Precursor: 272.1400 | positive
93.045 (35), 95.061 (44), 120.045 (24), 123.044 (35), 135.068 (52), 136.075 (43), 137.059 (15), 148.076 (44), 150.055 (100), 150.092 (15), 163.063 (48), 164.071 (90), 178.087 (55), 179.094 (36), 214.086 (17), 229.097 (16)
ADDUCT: [M+H]+
NEUTRAL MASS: 271.1321
FORMULA: C15H17N3O2
SMILES: c1cc2c(cc1OC)N(Cc1cncnc1)CC(C)O2
INSTRUMENT: Bruker timsTOF Pro 2
COLLISION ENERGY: 40 eV
CCS: 160.8
